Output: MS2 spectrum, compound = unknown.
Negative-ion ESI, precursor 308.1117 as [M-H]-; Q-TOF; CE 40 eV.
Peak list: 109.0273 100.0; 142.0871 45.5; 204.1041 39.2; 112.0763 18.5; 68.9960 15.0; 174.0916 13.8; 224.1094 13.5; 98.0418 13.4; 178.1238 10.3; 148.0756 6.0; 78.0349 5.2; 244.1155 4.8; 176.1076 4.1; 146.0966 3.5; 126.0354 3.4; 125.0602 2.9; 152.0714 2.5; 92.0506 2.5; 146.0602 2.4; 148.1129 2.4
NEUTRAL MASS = 309.1188
PRECURSOR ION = C13H17F3NO4-
FRAGMENTS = 142.0871 C7H12NO2-; 112.0763 C6H10NO-; 109.0273 C4H4F3-
FORMULA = C13H18F3NO4
GROUPS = carboxylic acid, amide, pyrrolidine, trifluoromethyl
SMILES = O=C(O)C1(C(F)(F)F)CCN(C(=O)C2(C)CCCOC2)C1
